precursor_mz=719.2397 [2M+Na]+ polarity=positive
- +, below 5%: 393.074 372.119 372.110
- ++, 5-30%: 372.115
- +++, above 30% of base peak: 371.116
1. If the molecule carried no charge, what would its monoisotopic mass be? 348.1256
2. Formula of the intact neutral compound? C16H20N4O3S
3. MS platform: Bruker timsTOF Pro 2
4. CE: 20/40/60 eV combined
